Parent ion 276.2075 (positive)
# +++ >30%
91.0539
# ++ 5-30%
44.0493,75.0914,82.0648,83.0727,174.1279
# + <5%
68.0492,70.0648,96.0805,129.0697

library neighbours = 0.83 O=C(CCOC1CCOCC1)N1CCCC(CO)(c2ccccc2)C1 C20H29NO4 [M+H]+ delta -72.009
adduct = [M+H]+
neutral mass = 275.1998
candidate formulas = C16H25N3O (+1.7 ppm), C13H26FN3O2 (-2.5 ppm), C14H30NO2P (-4.3 ppm), C15H30ClNO (-5.0 ppm)
formula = C16H25N3O
smiles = CN(C)N(C)C(=O)C1(Cc2ccccc2)CCCNC1
instrument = Orbitrap ID-X
collision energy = NCE 60
